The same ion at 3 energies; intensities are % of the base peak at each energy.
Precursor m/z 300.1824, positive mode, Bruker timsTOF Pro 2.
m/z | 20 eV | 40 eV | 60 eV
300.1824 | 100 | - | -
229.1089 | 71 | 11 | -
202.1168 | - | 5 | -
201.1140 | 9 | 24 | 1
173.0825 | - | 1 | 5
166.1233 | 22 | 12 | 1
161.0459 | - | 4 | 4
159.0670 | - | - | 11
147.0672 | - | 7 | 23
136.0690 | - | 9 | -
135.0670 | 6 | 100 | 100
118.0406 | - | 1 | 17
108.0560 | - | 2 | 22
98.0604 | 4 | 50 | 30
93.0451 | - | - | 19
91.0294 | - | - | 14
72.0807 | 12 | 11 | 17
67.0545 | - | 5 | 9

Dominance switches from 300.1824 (C16H22N5O+) to 135.0670 (C6H7N4+) across the collision energy range.
adduct	[M+H]+
fragments	229.1089 C12H13N4O+; 201.1140 C11H13N4+; 166.1233 C10H16NO+; 159.0670 C8H7N4+; 147.0672 C7H7N4+; 135.0670 C6H7N4+; 118.0406 C6H4N3+; 108.0560 C5H6N3+
formula	C16H21N5O
smiles	Cc1cc(C#N)nc(NC2CCC(C(=O)N3CCCC3)C2)n1
